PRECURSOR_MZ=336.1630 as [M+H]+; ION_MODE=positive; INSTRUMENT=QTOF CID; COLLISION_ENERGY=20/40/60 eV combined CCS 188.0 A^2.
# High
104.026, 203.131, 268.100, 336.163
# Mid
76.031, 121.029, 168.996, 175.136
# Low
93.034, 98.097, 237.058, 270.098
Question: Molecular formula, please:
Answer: C18H25NO3S
Question: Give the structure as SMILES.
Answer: CC1CCN(C(=O)c2ccc(S(=O)(=O)C3CCCC3)cc2)CC1
